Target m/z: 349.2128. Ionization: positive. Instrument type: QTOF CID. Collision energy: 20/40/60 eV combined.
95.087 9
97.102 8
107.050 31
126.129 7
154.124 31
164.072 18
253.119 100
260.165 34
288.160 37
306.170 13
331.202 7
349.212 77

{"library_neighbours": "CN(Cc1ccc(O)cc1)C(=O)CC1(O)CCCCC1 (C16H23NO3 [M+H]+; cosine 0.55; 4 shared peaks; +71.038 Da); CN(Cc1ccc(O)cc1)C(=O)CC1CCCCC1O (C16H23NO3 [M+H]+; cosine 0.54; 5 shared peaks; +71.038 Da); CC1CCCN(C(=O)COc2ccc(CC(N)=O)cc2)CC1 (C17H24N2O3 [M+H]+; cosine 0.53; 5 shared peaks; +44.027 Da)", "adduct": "[M+H]+", "neutral_mass": "348.2049", "formula": "C19H28N2O4", "groups": "amide; alcohol; benzene ring", "smiles": "CC1CCC(NC(=O)COc2ccc(CC(=O)NCCO)cc2)CC1", "name": "2-(4-{[(2-hydroxyethyl)carbamoyl]methyl}phenoxy)-N-(4-methylcyclohexyl)acetamide"}
